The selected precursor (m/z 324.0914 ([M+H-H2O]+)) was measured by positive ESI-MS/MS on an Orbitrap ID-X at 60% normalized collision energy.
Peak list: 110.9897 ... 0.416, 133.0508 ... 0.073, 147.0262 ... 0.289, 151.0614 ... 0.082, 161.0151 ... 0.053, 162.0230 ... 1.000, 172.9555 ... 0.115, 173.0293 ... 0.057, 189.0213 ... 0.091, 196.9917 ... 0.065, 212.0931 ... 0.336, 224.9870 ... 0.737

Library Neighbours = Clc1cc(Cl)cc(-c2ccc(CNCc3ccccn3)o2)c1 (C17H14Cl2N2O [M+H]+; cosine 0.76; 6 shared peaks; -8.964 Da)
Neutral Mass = 341.0946
Formula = C16H15N5O2S
Fragments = 212.0931 C11H10N5+; 173.0293 C10H7NS+; 147.0262 C9H7S+; 133.0508 C6H5N4+
Smiles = Cn1cnc2c(NCC(O)c3ccc(-c4cccs4)o3)ncnc21
